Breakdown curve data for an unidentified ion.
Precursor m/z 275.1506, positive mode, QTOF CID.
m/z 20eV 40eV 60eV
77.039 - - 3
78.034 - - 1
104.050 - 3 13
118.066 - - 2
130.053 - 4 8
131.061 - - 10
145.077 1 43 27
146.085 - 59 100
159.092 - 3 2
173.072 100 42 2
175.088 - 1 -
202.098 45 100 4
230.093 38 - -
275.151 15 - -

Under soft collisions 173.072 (C10H9N2O+) leads; under hard collisions 146.085 (C9H10N2+) leads.
Which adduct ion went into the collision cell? [M+H]+. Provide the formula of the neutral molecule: C14H18N4O2. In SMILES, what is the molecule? Cc1nc2cc(C(=O)NCC(=O)N(C)C)ccc2n1C.
